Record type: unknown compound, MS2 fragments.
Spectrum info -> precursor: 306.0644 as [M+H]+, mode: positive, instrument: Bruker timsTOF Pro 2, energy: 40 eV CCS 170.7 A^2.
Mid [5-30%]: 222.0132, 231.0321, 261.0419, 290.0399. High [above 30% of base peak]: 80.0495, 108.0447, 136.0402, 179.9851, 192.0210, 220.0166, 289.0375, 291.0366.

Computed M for [M+H]+: 306.0644 - 1.0073 = 305.0571
Taking C14H12ClN3O3 from the 62 candidates at 10 ppm (+1.3 ppm error, RDBE 10).
Taking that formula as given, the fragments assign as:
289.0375 C14H10ClN2O3+, loss of ammonia (H3N)
261.0419 C13H10ClN2O2+, loss of formamide (or NH3 + CO) (CH3NO)
231.0321 C12H8ClN2O+, loss of C2H5NO2
179.9851 C8H3ClNO2+, loss of C6H10N2O
136.0402 C7H6NO2+, loss of C7H7ClN2O
108.0447 C6H6NO+, loss of C8H7ClN2O2
80.0495 C5H6N+, loss of C9H7ClN2O3
Substructures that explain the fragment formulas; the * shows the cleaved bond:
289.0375 *C(=O)c1ccc(Cl)cc1NC(=O)c1ccn(C)c(=O)c1
261.0419 *c1ccc(Cl)cc1NC(=O)c1ccn(C)c(=O)c1
179.9851 *C(=O)Nc1cc(Cl)ccc1C(*)=O
136.0402 *C(=O)c1ccn(C)c(=O)c1
Solution: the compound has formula C14H12ClN3O3 and SMILES Clc1ccc(C(N)=O)c(NC(=O)c2ccn(C)c(=O)c2)c1.
